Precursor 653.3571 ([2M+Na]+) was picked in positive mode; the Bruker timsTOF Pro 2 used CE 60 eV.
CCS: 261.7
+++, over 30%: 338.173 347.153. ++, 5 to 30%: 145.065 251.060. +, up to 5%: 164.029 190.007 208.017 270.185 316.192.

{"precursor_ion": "C38H50N2NaO6+", "fragments": "338.173 C19H25NNaO3+, 145.065 C10H9O+", "formula": "C19H25NO3", "groups": "carboxylic acid; amide; benzene ring; piperidine", "smiles": "CC(C)(C(=O)O)C1CCCN(C(=O)c2cccc(C3CC3)c2)C1", "name": "2-[1-(3-cyclopropylbenzoyl)piperidin-3-yl]-2-methylpropanoic acid"}
